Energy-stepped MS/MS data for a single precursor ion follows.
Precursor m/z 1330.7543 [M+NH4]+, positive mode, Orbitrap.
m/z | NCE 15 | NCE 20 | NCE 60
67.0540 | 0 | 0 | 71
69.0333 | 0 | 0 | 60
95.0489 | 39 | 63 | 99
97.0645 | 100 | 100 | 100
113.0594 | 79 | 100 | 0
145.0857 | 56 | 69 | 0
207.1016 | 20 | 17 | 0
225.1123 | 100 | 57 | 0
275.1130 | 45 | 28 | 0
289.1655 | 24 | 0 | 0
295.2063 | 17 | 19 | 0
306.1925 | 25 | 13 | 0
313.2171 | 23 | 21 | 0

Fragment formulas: 313.2171 C21H29O2+, 275.1130 C12H19O7+, 113.0594 C6H9O2+, 97.0645 C6H9O+, 95.0489 C6H7O+, 69.0333 C4H5O+, 67.0540 C5H7+
Formula: C67H108O25
What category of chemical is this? Lipids and lipid-like molecules > Steroids and steroid derivatives > Steroidal glycosides
Assigned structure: CC=C(C)C(=O)OC1CC2C(CC=C3CC(OC4CC(OC)C(OC5CC(OC)C(OC6CC(OC)C(OC7CC(OC)C(OC8CC(OC)C(OC9OC(CO)C(O)C(O)C9O)C(C)O8)C(C)O7)C(C)O6)C(C)O5)C(C)O4)CCC32C)C2(O)CCC(C(C)=O)C12C
